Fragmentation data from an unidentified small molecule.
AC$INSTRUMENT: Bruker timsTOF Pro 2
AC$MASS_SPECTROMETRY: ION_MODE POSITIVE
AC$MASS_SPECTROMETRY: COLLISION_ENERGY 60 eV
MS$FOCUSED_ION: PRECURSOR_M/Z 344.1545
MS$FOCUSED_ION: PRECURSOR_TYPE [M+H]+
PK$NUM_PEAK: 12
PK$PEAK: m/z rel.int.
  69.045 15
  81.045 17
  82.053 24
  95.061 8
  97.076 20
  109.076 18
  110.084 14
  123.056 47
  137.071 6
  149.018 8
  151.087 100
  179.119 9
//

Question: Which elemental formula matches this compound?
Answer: C17H21N5OS
Question: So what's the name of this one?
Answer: N-[(2S,3S)-2-(1-ethyl-1H-imidazol-2-yl)oxan-3-yl]-6-methylthieno[2,3-d]pyrimidin-4-amine
Question: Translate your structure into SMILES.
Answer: CCn1ccnc1C1OCCCC1Nc1ncnc2sc(C)cc12
